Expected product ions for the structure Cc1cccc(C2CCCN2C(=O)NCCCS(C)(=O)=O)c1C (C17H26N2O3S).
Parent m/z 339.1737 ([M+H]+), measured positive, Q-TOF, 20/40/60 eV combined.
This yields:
**S (> 30 %)** 133.0659 339.1745 [C17H27N2O3S+]
**M (5–30 %)** 105.0707 [C8H9+] 202.1236 [C13H16NO+] 159.1177 [C12H15+] 121.0328 [C4H9O2S+] 138.0594 [C4H12NO2S+] 144.0943 [C11H12+] 129.0708 [C10H9+]
**W (≤ 5 %)** 233.0959 119.0864 [C9H11+] 70.0668 [C4H8N+]
Collision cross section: 178.5
